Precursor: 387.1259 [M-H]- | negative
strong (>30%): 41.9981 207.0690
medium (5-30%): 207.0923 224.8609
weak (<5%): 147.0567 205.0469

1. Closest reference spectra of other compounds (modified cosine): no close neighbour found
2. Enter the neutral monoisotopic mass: 388.1336
3. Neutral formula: C22H17FN4O2
4. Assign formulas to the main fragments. 207.0923 C14H11N2-; 207.0690 C9H8FN4O-; 147.0567 C8H7N2O-; 41.9981 CNO-
5. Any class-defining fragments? 41.9981 = cyanate
6. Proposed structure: O=C(Nc1ccccc1F)NC1N=C(c2ccccc2)c2ccccc2NC1=O
7. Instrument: Orbitrap ID-X
8. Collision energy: 60% (normalized)
